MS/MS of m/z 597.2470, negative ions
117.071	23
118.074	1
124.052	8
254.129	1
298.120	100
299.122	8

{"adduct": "[2M-H]-", "formula": "C16H17N3O3", "fragments": "298.120 C16H16N3O3-; 124.052 C5H6N3O-; 117.071 C9H9-", "groups": "carboxylic acid; amide; benzene ring; pyrrolidine; pyrazole", "smiles": "C(=O)(c1cnn(C)c1)N1CC(C(=O)O)C(c2ccccc2)C1", "instrument": "Bruker timsTOF Pro 2", "collision_energy": "20/40/60 eV combined", "ccs": "237.3"}
